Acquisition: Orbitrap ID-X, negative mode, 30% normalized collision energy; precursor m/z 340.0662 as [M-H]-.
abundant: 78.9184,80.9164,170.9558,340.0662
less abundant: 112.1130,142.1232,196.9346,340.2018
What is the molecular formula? C14H20BrN3O2. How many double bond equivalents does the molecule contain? 6. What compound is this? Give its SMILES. CC(C)CC1COCCN1C(=O)Nc1ccncc1Br.
